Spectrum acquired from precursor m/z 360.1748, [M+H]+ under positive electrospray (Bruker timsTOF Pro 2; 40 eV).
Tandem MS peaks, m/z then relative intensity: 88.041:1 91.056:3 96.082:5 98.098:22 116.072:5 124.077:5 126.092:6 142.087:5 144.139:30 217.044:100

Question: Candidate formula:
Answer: C19H25N3O2S
Question: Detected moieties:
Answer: urea; benzene ring; piperidine; thiazole
Question: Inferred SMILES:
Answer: CCOCC1CCCN(C(=O)Nc2ncc(Cc3ccccc3)s2)C1
Question: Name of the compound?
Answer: N-(5-benzyl-1,3-thiazol-2-yl)-3-(ethoxymethyl)piperidine-1-carboxamide
